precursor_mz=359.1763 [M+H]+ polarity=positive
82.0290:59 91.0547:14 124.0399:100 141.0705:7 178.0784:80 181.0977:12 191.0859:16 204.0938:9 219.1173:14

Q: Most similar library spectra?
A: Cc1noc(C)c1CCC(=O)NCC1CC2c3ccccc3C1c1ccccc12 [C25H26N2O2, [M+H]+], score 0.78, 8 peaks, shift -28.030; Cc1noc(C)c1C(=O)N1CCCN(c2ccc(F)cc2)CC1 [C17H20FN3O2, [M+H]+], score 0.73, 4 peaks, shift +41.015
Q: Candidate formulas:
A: C23H22N2O2 (+2.5 ppm), C15H32ClO5P (+4.0 ppm), C14H30O8S (+8.1 ppm), C16H29ClF2O4 (-9.0 ppm); 66 CHNOPSFCl formulas within 10 ppm
Q: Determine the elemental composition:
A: C23H22N2O2
Q: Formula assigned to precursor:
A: C23H23N2O2+
Q: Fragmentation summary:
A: 219.1173 C17H15+; 204.0938 C16H12+; 191.0859 C15H11+; 181.0977 C9H13N2O2+; 178.0784 C14H10+; 124.0399 C6H6NO2+; 91.0547 C7H7+; 82.0290 C4H4NO+
Q: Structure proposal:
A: Cc1noc(C)c1C(=O)NCC1CC2c3ccccc3C1c1ccccc12
Q: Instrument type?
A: Bruker timsTOF Pro 2
Q: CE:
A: 40 eV
Q: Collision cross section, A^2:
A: 185.2
